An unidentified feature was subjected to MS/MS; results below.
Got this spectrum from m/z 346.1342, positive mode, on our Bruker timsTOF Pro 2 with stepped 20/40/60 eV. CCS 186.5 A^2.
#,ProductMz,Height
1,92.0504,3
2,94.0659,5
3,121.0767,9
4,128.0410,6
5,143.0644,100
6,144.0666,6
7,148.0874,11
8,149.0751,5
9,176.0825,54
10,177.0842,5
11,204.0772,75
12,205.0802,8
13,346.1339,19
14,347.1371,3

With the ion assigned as [M+H]+, the free molecule has mass 346.1342 - 1.0073 = 345.1269.
formula_candidates=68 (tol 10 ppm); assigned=C16H19N5O2S; error=+2.8 ppm; rdbe=10
Subformula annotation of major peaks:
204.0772 C10H10N3O2+, loss of C6H10N2S
176.0825 C9H10N3O+, loss of C7H10N2OS
148.0874 C8H10N3+, loss of C8H10N2O2S
143.0644 C6H11N2S+, loss of C10H9N3O2
128.0410 C5H8N2S+, loss of C11H12N3O2
The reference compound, c1(C)nc2cc(=O)[nH]n2c(C)c1CC(=O)Nc1nc(CC)c(C)s1, has the formula C16H19N5O2S.
